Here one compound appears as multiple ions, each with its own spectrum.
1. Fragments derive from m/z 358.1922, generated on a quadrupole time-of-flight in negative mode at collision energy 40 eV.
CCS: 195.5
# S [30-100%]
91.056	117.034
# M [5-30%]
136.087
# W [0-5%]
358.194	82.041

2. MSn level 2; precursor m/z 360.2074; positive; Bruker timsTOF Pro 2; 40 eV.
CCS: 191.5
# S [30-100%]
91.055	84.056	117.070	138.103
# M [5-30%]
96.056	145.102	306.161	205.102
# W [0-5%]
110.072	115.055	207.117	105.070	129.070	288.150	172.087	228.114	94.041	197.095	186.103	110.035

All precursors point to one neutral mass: 359.1995 from 358.1922 as [M-H]-, 359.2001 from 360.2074 as [M+H]+.
- Formula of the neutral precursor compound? C23H25N3O
- Annotate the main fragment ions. from the [M-H]- precursor, 136.087 C7H10N3-; 117.034 C8H5O-; 91.056 C7H7-; 82.041 C3H4N3-
- Output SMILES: O=C(Nc1ccnn1CC1CC1)C(CCc1ccccc1)c1ccccc1
